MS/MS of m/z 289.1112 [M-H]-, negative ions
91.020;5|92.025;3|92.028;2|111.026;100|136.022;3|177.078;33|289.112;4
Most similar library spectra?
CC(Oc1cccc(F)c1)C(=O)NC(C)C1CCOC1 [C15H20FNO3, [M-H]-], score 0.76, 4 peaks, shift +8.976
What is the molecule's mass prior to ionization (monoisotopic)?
290.1179
From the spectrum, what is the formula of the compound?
C14H15FN4O2
Which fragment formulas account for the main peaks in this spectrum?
177.078 C8H9N4O-; 111.026 C6H4FO-; 92.025 C4H2N3-
Write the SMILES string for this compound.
CCNC(=O)CNc1nccc(Oc2ccc(F)cc2)n1
Which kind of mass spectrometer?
Bruker timsTOF Pro 2
Energy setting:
stepped 20/40/60 eV
Collision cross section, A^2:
171.0
